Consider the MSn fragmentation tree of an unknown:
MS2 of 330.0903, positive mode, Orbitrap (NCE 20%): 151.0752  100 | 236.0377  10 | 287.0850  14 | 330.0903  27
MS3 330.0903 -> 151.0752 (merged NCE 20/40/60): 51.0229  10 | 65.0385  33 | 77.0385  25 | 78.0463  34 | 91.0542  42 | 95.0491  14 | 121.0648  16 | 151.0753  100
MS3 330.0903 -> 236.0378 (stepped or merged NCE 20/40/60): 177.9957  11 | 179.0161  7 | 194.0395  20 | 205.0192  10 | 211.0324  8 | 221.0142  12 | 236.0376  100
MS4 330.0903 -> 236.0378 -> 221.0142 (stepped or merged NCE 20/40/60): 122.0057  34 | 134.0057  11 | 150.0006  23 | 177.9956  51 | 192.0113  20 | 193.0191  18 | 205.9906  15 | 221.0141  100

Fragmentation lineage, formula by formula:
C16H16N3O3S+ -(C7H5N3OS)-> C9H11O2+
1. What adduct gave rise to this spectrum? [M+H]+
2. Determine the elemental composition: C16H15N3O3S
3. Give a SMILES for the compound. COc1cc(CSc2nc(=O)n3ccccc3n2)cc(OC)c1
